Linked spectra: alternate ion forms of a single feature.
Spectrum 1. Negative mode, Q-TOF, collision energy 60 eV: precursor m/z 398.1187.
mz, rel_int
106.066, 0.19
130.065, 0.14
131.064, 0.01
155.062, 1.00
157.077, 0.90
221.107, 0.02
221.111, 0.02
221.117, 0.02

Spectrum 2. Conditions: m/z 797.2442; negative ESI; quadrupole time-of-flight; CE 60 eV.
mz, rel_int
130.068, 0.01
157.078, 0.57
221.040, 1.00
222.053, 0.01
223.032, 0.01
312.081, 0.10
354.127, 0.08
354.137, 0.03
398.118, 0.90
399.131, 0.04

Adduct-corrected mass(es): 399.1260 from 398.1187 as [M-H]-, 399.1257 from 797.2442 as [2M-H]-.
{"formula": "C20H21N3O4S", "fragments": "from the [M-H]- precursor, 157.077 C10H9N2-, 155.062 C10H7N2-, 130.065 C9H8N-", "smiles": "N(c1ccc(C(C)(C)C(=O)O)cc1)S(=O)(=O)c1cnn(-c2ccc(C)cc2)c1"}
